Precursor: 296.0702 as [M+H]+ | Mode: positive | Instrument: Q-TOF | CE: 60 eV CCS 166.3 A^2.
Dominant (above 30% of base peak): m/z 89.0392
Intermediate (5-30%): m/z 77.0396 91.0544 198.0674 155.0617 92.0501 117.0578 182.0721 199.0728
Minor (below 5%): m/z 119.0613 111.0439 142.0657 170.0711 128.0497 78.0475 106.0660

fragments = 91.0544 C7H7+; 89.0392 C7H5+; 78.0475 C6H6+; 77.0396 C6H5+
formula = C12H13N3O4S
rdbe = 8
name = N-(6-hydroxypyridazin-3-yl)-3-(methoxymethyl)benzene-1-sulfonamide
smiles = COCc1cccc(S(=O)(=O)Nc2ccc(O)nn2)c1
